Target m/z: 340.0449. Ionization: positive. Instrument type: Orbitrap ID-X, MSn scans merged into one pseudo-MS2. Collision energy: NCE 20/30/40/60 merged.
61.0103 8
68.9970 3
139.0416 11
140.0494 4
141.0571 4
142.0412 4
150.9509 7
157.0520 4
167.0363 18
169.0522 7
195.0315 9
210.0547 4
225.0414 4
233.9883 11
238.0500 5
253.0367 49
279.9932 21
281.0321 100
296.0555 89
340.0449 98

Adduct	[M+H-H2O]+
Formula	C17H11NO8
Neutral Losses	CO2 (carbon dioxide) to 296.0555
Class	Phenanthrenes and derivatives
Np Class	Alkaloids > Tyrosine alkaloids > Aporphine alkaloids
Groups	carboxylic acid; phenol; methoxy; nitro; benzene ring
Smiles	COc1cc(O)cc2c1cc([N+](=O)[O-])c1c(C(=O)O)cc3c(c12)OCO3
Name	Aristolochic acid d
